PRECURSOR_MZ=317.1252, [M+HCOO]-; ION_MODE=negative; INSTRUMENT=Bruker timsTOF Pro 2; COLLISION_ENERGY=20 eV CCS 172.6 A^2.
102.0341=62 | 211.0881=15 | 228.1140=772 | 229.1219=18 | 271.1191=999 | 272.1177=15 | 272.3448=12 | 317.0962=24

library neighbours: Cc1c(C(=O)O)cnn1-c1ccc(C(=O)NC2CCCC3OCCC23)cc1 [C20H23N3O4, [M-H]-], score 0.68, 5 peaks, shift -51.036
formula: C14H16N4O2
neutral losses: CH2O2 (formic acid from the adduct) to 271.1191
groups: amide, primary amine, benzene ring, pyrrolidine
smiles: NCC1CCCN1C(=O)c1ccc(-c2ncon2)cc1
